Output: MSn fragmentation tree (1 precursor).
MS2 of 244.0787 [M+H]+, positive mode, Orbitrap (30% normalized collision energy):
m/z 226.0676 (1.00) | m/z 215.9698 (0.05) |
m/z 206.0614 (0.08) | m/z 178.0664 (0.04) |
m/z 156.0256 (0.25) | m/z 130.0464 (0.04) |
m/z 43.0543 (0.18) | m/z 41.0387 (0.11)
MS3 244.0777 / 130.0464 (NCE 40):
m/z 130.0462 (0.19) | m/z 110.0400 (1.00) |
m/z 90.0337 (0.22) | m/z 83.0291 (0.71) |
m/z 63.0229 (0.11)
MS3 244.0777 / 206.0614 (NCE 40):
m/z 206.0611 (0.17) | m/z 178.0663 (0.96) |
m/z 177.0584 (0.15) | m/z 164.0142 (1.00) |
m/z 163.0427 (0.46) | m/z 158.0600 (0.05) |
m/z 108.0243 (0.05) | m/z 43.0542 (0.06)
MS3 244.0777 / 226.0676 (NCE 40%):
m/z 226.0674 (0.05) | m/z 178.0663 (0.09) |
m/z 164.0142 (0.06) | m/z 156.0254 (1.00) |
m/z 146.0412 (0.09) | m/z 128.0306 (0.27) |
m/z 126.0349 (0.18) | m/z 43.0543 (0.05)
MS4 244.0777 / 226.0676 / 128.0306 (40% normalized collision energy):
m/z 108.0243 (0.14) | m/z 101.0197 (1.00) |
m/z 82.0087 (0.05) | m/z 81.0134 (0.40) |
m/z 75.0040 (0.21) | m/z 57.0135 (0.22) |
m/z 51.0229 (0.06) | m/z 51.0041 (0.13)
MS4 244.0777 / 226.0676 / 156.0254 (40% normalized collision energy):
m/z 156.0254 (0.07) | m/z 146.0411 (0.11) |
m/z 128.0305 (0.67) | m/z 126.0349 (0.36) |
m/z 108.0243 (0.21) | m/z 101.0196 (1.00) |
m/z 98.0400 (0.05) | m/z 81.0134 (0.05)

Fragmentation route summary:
C11H12F2NO3+, minus C5H6O3 gives C6H6F2N+
C11H12F2NO3+, minus FH3O gives C11H9FNO2+
C11H12F2NO3+, minus H2O gives C11H10F2NO2+, minus C5H6O2 gives C6H4F2N+
C11H12F2NO3+, minus H2O gives C11H10F2NO2+, minus C4H6O gives C7H4F2NO+
Q: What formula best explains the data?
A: C11H11F2NO3
Q: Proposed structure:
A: O=C(Nc1cc(C(=O)O)c(F)cc1F)C(C)C
